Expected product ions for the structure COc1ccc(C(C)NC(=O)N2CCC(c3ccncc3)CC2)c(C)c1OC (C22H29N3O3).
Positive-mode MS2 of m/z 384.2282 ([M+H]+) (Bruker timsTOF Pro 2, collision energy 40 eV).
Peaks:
80.050:3[C5H6N+] 119.086:2[C9H11+] 146.097:3[C10H12N+] 163.124:18[C10H15N2+] 164.084:9 179.107:100[C11H15O2+] 189.103:19[C11H13N2O+] 206.129:2[C11H16N3O+]
